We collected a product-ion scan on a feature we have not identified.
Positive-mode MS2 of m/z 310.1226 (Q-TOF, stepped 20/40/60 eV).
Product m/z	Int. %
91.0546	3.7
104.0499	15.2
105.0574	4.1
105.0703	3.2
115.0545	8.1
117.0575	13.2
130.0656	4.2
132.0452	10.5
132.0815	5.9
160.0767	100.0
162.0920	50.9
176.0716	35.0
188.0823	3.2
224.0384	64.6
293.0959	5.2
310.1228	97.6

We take [M+H]+, so the intact neutral weighs 310.1226 - 1.0073 = 309.1153 Da.
Exam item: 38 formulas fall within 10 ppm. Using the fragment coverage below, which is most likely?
C14H17ClFN5 -1.1 ppm, 89%
C12H13F2N7O +1.2 ppm, 89%
C14H19N3O3S +2.0 ppm, 100%
C16H20ClNO3 +7.0 ppm, 79%
C14H16FN3O4 +9.2 ppm, 79%
Formula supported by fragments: C14H19N3O3S, +2.0 ppm, RDBE 7.
Assign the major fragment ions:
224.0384 C10H10NO3S+, loss of C4H10N2
162.0920 C10H12NO+, loss of C4H8N2O2S
160.0767 C10H10NO+, loss of C4H10N2O2S
117.0575 C8H7N+, loss of C6H13N2O3S
104.0499 C7H6N+, loss of C7H14N2O3S
Substructures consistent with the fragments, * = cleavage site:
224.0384 *S(=O)(=O)c1ccc(N2CCCC2=O)cc1
162.0920 *c1ccc(N2CCCC2=O)cc1
160.0767 *c1ccc(N2CCCC2=O)cc1
In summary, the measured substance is NC1CCN(S(=O)(=O)c2ccc(N3CCCC3=O)cc2)C1, of composition C14H19N3O3S.
